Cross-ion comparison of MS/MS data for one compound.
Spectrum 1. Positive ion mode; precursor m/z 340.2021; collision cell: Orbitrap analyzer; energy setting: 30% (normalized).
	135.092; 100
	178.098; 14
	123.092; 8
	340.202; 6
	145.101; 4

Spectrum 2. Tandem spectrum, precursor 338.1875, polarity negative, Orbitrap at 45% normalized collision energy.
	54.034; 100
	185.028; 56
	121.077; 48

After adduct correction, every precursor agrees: 339.1948 from 340.2021 as [M+H]+, 339.1948 from 338.1875 as [M-H]-.
Question: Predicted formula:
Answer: C20H25N3O2
Question: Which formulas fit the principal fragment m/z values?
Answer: from the [M+H]+ precursor, 178.098 C9H12N3O+; 145.101 C11H13+; 135.092 C8H11N2+; 123.092 C7H11N2+
Question: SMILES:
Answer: Cn1nc(C2CC2)cc1CNC(=O)C1CCCOC1c1ccccc1
